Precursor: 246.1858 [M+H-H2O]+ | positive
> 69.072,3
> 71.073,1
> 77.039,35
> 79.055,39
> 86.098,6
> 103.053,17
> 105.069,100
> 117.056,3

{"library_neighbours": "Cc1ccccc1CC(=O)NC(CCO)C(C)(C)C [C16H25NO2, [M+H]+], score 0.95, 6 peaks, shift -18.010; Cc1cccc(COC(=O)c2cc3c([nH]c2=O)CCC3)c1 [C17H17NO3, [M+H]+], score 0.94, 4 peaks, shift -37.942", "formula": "C16H25NO2", "fragments": "105.069 C8H9+, 103.053 C8H7+, 86.098 C5H12N+, 79.055 C6H7+, 77.039 C6H5+", "smiles": "Cc1ccc(CC(=O)NC(CCO)C(C)(C)C)cc1", "name": "N-(1-hydroxy-4,4-dimethylpentan-3-yl)-2-(4-methylphenyl)acetamide", "instrument": "Bruker timsTOF Pro 2", "collision_energy": "60 eV", "ccs": "155.1"}
